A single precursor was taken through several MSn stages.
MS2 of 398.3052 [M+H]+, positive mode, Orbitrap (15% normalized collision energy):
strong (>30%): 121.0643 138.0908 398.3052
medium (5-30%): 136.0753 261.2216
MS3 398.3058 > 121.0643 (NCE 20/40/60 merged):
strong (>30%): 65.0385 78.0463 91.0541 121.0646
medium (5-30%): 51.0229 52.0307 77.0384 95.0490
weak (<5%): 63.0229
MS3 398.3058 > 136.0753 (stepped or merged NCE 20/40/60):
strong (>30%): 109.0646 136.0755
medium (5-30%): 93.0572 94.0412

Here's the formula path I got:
C26H40NO2+ -(C18H31NO)-> C8H9O+
C26H40NO2+ -(C18H30O)-> C8H10NO+
Q: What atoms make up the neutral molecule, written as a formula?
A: C26H39NO2
Q: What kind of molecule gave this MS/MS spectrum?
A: Phenol ethers
Q: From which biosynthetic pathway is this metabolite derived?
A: Fatty acids; Fatty amides; N-acyl amines
Q: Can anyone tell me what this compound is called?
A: FZ9FWW7N2Q
Q: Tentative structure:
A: C(CCCCCC=CCC=CCC=CCC)CC(=O)NCc1cccc(OC)c1
